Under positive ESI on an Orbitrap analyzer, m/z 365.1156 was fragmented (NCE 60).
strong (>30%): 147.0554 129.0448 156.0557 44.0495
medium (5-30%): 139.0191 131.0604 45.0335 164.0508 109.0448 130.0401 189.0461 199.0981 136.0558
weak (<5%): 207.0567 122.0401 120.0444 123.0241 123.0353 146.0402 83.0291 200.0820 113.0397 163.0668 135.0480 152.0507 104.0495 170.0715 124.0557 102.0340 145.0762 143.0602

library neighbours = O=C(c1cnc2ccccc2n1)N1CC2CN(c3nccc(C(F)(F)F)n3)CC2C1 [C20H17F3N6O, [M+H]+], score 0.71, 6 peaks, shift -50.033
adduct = [M+H]+
formula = C18H13FN6O2
precursor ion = C18H14FN6O2+
fragments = 156.0557 C9H6N3+; 131.0604 C8H7N2+; 129.0448 C8H5N2+; 109.0448 C7H6F+; 44.0495 C2H6N+
diagnostic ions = 109.0448 = fluorobenzyl
smiles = O=C(NCCn1nnc2ccc(F)cc2c1=O)c1cnc2ccccc2n1
